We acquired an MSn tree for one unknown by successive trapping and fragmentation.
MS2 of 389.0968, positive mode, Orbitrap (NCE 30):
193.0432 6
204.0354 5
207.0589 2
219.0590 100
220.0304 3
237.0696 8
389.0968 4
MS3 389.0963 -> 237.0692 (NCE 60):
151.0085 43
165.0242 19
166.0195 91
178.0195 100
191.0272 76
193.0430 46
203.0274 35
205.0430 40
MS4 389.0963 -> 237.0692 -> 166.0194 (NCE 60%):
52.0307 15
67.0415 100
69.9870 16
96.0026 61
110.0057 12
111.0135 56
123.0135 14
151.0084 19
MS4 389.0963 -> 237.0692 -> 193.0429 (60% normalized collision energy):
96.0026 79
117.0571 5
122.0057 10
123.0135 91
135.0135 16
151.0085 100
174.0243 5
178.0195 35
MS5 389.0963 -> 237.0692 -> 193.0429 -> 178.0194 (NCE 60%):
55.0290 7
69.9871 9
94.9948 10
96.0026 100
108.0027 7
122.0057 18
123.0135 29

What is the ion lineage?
C19H18FN2O4S+ -(C8H5FO2)-> C11H13N2O2S+ -(C4H7O)-> C7H6N2OS+
C19H18FN2O4S+ -(C8H5FO2)-> C11H13N2O2S+ -(C2H4O)-> C9H9N2OS+ -(CH3)-> C8H6N2OS+
1. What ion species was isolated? [M+H]+
2. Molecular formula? C19H17FN2O4S
3. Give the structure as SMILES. COc1cccc2sc(N3CC(OC(=O)COc4ccc(F)cc4)C3)nc12
